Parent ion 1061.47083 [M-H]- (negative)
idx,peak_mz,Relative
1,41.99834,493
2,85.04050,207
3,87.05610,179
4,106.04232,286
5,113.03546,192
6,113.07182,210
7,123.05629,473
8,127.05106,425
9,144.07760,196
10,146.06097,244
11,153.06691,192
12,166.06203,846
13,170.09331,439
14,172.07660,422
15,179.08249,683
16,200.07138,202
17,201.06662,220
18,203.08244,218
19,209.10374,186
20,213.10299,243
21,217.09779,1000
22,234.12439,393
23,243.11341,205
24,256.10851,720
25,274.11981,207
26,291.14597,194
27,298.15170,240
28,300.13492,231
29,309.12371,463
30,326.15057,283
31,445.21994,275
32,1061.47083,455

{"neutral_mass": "1062.4811", "formula": "C54H66N10O13", "fragments": "326.15057 C18H20N3O3-; 274.11981 C14H16N3O3-; 217.09779 C12H13N2O2-; 203.08244 C11H11N2O2-; 179.08249 C9H11N2O2-; 146.06097 C9H8NO-; 106.04232 C7H6O-; 41.99834 CNO-", "diagnostic_ions": "41.99834 = cyanate", "rdbe": "27", "groups": "carboxylic acid, amide, phenol, alcohol, primary amine, benzene ring, pyrrolidine", "smiles": "C1CC(C(=O)NCC(=O)NC(CCC(N)=O)C(=O)NC(Cc2ccccc2)C(=O)NC(C)C(=O)NC(Cc2ccccc2)C(=O)NC(CO)C(=O)O)N(C(=O)C(Cc2ccccc2)NC(=O)C(N)Cc2ccc(O)cc2)C1", "name": "chemerin C-terminal peptide", "instrument": "Orbitrap ID-X, MSn scans merged into one pseudo-MS2", "collision_energy": "merged NCE 20/40/45/60"}
